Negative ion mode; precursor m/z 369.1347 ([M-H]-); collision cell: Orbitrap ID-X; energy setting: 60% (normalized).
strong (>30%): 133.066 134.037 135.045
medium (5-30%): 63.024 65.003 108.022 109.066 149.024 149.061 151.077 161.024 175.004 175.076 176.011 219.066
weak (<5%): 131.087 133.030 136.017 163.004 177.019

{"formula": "C21H22O6", "groups": "ketone, phenol, methoxy, benzene ring, prenyl", "smiles": "COc1cc(C2CC(=O)c3c(cc(O)c(CC=C(C)C)c3O)O2)ccc1O", "name": "5,7-dihydroxy-2-(4-hydroxy-3-methoxyphenyl)-6-(3-methylbut-2-enyl)-2,3-dihydrochromen-4-one"}
